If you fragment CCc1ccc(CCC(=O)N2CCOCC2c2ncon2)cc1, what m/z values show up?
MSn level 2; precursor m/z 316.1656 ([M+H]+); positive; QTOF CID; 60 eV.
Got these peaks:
dominant, 30-100%:
119.086 [C9H11+] / 86.060 [C4H8NO+] / 91.054 [C7H7+] / 105.070 [C8H9+]
intermediate, 5-30%:
117.070 [C9H9+] / 104.062 [C8H8+] / 103.054 [C8H7+] / 79.054 [C6H7+] / 77.038 [C6H5+] / 133.101 [C10H13+] / 115.054 [C9H7+]
minor, 0-5%:
93.070 [C7H9+] / 78.046 [C6H6+]
CCS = 173.9
